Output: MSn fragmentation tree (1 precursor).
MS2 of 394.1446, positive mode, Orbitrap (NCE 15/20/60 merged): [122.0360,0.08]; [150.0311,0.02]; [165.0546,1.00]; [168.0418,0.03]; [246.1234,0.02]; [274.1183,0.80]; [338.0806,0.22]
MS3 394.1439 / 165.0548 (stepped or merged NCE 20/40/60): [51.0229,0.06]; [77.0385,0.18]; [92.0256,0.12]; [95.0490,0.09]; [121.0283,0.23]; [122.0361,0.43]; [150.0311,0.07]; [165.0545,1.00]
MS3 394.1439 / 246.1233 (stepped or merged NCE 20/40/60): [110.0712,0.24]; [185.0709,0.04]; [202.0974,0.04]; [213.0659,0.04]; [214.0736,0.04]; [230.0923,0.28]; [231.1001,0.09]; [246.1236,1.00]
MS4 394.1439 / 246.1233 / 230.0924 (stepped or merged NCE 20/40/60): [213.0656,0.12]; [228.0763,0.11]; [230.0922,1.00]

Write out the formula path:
C18H24N3O5S+, minus C9H15N3O2S gives C9H9O3+
C18H24N3O5S+, minus C5H8O3S gives C13H16N3O2+, minus CH4 gives C12H12N3O2+
Which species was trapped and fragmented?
[M+H]+
Molecular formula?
C18H23N3O5S
Resolved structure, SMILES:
COc1cccc(C(=O)Nc2c3c(nn2C(C)(C)C)CS(=O)(=O)C3)c1OC
